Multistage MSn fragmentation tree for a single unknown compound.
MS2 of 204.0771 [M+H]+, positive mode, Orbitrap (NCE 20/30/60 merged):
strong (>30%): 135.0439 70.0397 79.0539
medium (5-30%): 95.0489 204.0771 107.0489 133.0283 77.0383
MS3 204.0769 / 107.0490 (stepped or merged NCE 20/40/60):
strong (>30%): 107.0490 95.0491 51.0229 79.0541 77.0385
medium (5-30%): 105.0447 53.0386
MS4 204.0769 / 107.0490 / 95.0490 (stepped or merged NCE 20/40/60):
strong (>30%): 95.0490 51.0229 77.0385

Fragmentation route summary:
C10H10N3O2+, minus C3H3N3O gives C7H7O+, minus C gives C6H7O+
- Candidate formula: C10H9N3O2
- Which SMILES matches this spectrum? C(c1ccccc1C(=O)O)n1cncn1
